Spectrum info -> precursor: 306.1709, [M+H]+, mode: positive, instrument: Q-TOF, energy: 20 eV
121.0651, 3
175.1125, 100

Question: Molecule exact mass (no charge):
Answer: 305.1627
Question: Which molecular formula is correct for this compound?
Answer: C17H23NO4
Question: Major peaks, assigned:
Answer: 175.1125 C12H15O+
Question: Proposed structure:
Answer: COC(=O)C(C)NC(=O)C1(c2ccc(OC)cc2)CCCC1
